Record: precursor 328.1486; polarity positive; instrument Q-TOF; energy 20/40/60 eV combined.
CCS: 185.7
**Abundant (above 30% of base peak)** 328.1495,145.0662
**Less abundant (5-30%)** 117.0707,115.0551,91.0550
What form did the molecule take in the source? [M+H]+. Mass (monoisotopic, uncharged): 327.1405. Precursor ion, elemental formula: C18H22N3OS+. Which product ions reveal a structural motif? 91.0550 = benzyl/tropylium. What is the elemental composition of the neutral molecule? C18H21N3OS. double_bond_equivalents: 10. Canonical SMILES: O=C(Nc1nc(C2CCNCC2)cs1)c1ccc2c(c1)CCC2. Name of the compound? N-[4-(piperidin-4-yl)-1,3-thiazol-2-yl]-2,3-dihydro-1H-indene-5-carboxamide.
